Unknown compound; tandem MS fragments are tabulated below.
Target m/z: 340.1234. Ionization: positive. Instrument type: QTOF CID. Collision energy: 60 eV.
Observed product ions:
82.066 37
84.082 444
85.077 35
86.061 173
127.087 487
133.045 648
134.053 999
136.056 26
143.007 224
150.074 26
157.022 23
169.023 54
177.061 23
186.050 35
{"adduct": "[M+H]+", "formula": "C16H19ClFN3O2", "smiles": "CC1C(=O)NCCCN1C(=O)NC1CC1c1c(F)cccc1Cl"}
